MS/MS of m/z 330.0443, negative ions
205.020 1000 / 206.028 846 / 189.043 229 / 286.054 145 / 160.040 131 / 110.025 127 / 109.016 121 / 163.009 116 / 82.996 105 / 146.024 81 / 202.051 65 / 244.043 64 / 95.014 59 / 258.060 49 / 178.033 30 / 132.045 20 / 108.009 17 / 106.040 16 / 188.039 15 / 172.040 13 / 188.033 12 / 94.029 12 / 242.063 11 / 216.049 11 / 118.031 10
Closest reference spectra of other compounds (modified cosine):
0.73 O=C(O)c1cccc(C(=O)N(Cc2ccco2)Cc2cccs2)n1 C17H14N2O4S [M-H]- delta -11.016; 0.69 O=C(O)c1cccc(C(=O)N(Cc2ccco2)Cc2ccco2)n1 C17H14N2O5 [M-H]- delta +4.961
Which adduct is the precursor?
[M-H]-
Which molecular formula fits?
C16H13NO5S
Precursor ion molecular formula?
C16H12NO5S-
SMILES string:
O=C(O)c1ccc(C(=O)N(Cc2ccco2)Cc2cccs2)o1
Which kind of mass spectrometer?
Bruker timsTOF Pro 2
Which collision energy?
20/40/60 eV combined
CCS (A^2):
178.6
